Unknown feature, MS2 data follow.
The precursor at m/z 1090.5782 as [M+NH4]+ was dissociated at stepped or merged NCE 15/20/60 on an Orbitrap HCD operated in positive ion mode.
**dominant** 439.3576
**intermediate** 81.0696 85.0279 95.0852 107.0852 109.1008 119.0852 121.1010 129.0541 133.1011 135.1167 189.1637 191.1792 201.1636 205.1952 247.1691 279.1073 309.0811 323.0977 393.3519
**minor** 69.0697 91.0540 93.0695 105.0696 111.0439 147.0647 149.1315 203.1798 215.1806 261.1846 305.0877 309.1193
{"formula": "C53H84O22", "smiles": "CC1OC(OC2C(O)COC(OC3C(OC4CCC5(C)C(CCC6(C)C5CC=C5C7CC(C)(C)CCC7(C(=O)OC7OC(CO)C(O)C(O)C7O)CCC56C)C4(C)C)OC(C(=O)O)C(O)C3O)C2O)C(O)C(O)C1O"}
